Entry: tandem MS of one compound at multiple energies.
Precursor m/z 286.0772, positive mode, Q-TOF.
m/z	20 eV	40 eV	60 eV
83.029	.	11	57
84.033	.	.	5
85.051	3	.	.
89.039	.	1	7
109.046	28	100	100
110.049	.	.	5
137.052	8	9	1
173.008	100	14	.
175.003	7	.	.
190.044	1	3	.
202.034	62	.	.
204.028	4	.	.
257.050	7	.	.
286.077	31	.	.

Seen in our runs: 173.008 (C7H6FO2S+) tops the low-energy scan, 109.046 (C7H6F+) tops the high-energy scan.
Q: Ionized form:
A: [M+H]+
Q: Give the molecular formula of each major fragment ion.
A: 202.034 C8H9FNO2S+; 173.008 C7H6FO2S+; 109.046 C7H6F+
Q: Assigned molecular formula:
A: C10H12FN5O2S
Q: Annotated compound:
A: 4-fluoro-3-methyl-N-[(1-methyl-1H-1,2,3,4-tetrazol-5-yl)methyl]benzene-1-sulfonamide
Q: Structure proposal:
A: Cc1cc(S(=O)(=O)NCc2nnnn2C)ccc1F
